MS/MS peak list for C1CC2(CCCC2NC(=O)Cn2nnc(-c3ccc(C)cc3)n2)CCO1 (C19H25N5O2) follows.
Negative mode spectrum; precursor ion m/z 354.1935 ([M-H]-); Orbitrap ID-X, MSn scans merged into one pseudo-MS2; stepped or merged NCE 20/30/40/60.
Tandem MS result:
116.0503; 100 / 118.0658; 12 / 159.0670; 14 / 173.0823; 35
